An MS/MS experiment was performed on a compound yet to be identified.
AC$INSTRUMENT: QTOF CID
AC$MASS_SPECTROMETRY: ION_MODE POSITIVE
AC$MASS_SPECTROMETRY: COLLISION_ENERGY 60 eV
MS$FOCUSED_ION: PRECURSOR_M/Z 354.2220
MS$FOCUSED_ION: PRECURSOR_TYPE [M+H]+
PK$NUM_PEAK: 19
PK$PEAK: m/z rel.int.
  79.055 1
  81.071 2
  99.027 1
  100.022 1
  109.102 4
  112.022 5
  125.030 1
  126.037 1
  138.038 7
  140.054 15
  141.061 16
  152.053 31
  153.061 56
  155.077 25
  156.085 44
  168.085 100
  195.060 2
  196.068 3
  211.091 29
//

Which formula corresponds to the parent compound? C18H31N3O2S
Annotation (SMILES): CC1(C)CC(NC(=O)NCCc2nc(C(C)(C)C)cs2)C(C)(C)O1
